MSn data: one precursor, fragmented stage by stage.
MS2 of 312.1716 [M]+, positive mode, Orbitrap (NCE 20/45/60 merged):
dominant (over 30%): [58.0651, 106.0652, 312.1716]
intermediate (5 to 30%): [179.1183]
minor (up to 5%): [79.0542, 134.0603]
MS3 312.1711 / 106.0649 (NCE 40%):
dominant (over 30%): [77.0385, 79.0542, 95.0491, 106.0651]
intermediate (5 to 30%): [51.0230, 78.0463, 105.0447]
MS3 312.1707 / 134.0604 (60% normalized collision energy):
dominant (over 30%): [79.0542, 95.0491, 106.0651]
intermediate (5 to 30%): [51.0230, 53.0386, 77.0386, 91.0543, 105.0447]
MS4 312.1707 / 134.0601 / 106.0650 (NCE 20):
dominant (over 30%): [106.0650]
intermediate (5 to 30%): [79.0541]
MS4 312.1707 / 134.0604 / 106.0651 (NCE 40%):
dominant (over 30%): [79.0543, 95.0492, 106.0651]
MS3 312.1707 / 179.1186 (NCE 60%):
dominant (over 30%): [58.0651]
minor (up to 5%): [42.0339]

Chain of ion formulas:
C18H22N3O2+, minus C11H14N2O2 gives C7H8N+
C18H22N3O2+, minus C10H14N2O gives C8H8NO+, minus CO gives C7H8N+
C18H22N3O2+, minus C10H14N2O gives C8H8NO+, minus CO gives C7H8N+
C18H22N3O2+, minus C8H7NO gives C10H15N2O+
Which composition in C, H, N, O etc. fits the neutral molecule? C18H22N3O2+. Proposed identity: Carcainium. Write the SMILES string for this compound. C[N+](C)(CC(=O)Nc1ccccc1)CC(=O)Nc1ccccc1.
